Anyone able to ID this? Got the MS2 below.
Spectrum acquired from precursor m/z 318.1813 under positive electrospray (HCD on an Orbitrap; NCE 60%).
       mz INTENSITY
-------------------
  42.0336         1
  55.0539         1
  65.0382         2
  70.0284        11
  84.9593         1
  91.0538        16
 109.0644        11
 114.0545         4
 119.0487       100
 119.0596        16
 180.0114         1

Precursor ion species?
[M+H]+
Mass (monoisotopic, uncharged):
317.1739
What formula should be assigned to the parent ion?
C17H24N3O3+
Composition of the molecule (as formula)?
C17H23N3O3
Compute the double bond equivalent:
8
Write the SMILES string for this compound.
Cc1ccc(C(=O)N2CCN(C(=O)N3CCOCC3)CC2)cc1
